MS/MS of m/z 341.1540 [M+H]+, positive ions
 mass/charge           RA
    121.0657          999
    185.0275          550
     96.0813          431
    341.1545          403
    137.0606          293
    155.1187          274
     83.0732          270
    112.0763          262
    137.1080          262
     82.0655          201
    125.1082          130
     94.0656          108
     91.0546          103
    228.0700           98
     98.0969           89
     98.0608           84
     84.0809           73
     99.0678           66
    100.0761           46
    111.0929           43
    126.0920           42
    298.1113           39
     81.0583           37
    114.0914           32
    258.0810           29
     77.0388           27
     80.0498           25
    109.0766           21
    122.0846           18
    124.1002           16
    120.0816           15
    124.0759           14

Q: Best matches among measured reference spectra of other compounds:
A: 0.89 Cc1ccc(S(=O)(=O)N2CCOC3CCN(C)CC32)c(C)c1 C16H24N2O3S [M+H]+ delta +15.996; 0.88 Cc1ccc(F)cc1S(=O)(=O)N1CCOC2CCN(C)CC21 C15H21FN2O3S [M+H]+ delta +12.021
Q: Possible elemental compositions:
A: C14H18F2N6O2 (+2.3 ppm), C16H24N2O4S (+3.1 ppm), C19H20F4O (+5.0 ppm); 59 CHNOPSFCl formulas within 10 ppm
Q: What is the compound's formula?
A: C16H24N2O4S
Q: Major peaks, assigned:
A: 185.0275 C8H9O3S+; 155.1187 C8H15N2O+; 137.1080 C8H13N2+; 121.0657 C8H9O+; 112.0763 C6H10NO+; 96.0813 C6H10N+; 83.0732 C5H9N+; 82.0655 C5H8N+
Q: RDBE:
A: 6
Q: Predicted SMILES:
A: COc1ccc(S(=O)(=O)N2CCOC3CCN(C)CC32)c(C)c1
Q: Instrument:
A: Bruker timsTOF Pro 2
Q: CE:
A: 40 eV
Q: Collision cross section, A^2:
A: 181.9
